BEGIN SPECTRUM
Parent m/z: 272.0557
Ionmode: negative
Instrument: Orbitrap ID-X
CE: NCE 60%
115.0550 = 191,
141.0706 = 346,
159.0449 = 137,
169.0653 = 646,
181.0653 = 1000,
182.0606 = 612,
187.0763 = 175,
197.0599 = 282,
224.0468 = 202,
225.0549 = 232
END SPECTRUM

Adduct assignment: [M-H]-. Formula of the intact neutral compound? C14H11NO5. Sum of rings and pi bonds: 10. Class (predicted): Benzophenones. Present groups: ketone; phenol; nitro; benzene ring. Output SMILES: Cc1ccc(C(=O)c2cc(O)c(O)c([N+](=O)[O-])c2)cc1. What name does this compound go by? Tolcapone.
